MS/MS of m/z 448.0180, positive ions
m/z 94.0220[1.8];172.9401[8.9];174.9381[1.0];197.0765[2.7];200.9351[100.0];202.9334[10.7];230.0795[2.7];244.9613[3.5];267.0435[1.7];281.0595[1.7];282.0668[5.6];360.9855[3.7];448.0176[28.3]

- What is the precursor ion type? [M+H]+
- State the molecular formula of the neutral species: C18H14BrF4NO3
- Best-matching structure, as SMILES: c1ccc(Br)c(C(=O)N2CCOC(c3cccc(OC(F)(F)F)c3)C2)c1F
- Which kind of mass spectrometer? Bruker timsTOF Pro 2
- Which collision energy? 20/40/60 eV combined
- CCS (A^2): 187.8
